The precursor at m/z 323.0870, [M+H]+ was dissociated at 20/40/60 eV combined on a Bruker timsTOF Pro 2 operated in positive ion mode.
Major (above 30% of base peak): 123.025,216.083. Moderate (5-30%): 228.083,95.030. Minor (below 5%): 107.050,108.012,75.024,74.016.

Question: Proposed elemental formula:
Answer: C15H15FN2O3S
Question: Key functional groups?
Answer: amide, sulfonamide, benzene ring, aryl fluoride
Question: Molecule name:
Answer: 2-fluoro-N-[4-(methanesulfonamidomethyl)phenyl]benzamide
Question: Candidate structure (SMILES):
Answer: CS(=O)(=O)NCc1ccc(NC(=O)c2ccccc2F)cc1
